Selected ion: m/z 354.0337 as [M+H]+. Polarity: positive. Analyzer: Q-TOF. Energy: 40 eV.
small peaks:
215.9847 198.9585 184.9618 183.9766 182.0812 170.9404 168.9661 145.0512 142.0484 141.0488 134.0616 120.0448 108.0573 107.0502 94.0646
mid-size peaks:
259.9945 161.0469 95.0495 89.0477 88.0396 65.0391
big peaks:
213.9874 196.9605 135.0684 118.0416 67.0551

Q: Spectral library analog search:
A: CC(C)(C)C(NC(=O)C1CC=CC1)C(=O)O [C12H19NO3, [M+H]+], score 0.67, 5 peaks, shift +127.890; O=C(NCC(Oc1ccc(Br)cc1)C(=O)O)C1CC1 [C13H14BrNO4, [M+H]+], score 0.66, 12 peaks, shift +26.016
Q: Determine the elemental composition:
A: C15H16BrNO4
Q: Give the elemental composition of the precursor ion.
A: C15H17BrNO4+
Q: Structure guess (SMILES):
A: O=C(NCC(Oc1ccc(Br)cc1)C(=O)O)C1CC=CC1
